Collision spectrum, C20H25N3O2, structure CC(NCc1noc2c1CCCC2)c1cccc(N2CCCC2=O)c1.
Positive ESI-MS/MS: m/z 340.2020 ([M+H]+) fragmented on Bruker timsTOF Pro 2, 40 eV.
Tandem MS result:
118.0653 <3>[C8H8N+] 120.0811 <3>[C8H10N+] 124.0766 <3>[C7H10NO+] 132.0811 <6>[C9H10N+] 136.0762 <8>[C8H10NO+] 144.0815 <4>[C10H10N+] 145.0886 <2>[C10H11N+] 153.1029 <15>[C8H13N2O+] 160.0768 <2>[C10H10NO+] 160.1123 <3>[C11H14N+]
170.0972 <24>[C12H12N+] 188.1078 <100>[C12H14NO+]
